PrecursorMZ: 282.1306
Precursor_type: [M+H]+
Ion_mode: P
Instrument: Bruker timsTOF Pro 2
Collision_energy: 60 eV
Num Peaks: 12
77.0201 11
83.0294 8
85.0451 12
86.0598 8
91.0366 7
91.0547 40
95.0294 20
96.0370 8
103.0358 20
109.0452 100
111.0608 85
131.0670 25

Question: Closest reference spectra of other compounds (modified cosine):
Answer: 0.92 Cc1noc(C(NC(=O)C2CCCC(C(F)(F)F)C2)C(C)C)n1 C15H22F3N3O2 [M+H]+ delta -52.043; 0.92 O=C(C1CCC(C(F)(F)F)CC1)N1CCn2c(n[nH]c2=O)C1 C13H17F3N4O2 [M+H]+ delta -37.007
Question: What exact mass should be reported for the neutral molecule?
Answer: 281.1239
Question: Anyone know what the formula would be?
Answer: C12H18F3NO3
Question: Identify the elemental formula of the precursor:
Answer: C12H19F3NO3+
Question: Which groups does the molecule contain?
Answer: carboxylic acid; amide; trifluoromethyl
Question: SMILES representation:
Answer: CC(CNC(=O)C1CCCCC1C(F)(F)F)C(=O)O
